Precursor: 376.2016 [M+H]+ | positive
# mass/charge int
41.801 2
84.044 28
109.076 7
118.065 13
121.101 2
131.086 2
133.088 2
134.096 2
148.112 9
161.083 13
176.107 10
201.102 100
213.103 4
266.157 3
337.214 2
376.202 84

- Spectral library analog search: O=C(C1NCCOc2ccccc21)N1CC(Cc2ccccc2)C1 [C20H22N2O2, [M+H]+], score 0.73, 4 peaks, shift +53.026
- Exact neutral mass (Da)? 375.1947
- Formulas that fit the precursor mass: C20H29ClF3N (+0.7 ppm), C15H29N5O4S (+0.8 ppm), C23H25N3O2 (-0.9 ppm), C12H28ClF2N7O2 (-4.8 ppm); 27 CHNOPSFCl formulas within 5 ppm
- Which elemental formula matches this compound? C23H25N3O2
- Precursor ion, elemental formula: C23H26N3O2+
- To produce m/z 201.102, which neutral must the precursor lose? C11H13NO
- Structure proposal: Cc1ccc(-c2nc(C)cc(OCC(=O)Nc3c(C)cc(C)cc3C)n2)cc1
- Which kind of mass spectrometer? Orbitrap ID-X
- Collision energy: merged NCE 20/45/60
